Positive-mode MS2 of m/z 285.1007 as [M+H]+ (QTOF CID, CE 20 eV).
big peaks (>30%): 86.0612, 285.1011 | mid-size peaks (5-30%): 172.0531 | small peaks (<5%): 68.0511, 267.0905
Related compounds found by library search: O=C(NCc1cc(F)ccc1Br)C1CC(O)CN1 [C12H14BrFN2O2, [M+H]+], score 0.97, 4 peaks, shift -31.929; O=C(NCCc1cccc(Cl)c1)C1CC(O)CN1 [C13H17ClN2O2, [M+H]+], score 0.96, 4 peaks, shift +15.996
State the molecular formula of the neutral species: C13H17ClN2O3
What's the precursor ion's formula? C13H18ClN2O3+
From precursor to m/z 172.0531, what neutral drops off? C5H7NO2
Compound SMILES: O=C(NCCOc1cccc(Cl)c1)C1CC(O)CN1
